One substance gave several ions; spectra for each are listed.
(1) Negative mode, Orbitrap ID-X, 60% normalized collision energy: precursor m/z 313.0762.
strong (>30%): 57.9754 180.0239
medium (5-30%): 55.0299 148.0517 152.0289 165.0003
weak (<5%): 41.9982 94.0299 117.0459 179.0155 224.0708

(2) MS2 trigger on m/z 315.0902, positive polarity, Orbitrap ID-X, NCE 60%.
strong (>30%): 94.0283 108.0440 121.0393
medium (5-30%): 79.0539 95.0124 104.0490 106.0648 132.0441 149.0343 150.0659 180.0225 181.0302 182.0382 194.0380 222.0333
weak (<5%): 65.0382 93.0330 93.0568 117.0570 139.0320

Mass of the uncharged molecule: 314.0835 from 313.0762 as [M-H]-, 314.0829 from 315.0902 as [M+H]+.
FORMULA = C15H14N4O2S
FRAGMENTS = from the [M-H]- precursor, 180.0239 C7H6N3OS-; 165.0003 C6H3N3OS-; 152.0289 C6H6N3S-; 148.0517 C7H6N3O-; 57.9754 CNS-
SMILES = Cn1c(SCC(=O)Nc2ccccc2)nnc1-c1ccco1
